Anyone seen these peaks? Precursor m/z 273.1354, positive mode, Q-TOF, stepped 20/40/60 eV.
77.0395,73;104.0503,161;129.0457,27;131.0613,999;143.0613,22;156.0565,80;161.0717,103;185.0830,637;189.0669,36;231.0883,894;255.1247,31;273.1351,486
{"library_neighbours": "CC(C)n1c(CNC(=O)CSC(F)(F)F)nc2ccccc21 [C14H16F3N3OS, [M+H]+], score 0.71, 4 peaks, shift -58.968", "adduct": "[M+H]+", "formula": "C14H16N4O2", "fragments": "231.0883 C11H11N4O2+, 185.0830 C10H9N4+, 131.0613 C8H7N2+", "neutral_losses": "C3H6 (propene) to 231.0883", "diagnostic_ions": "77.0395 = phenyl", "smiles": "CC(C)c1noc(Cn2c(CO)nc3ccccc32)n1", "name": "(1-{[3-(propan-2-yl)-1,2,4-oxadiazol-5-yl]methyl}-1H-1,3-benzodiazol-2-yl)methanol"}
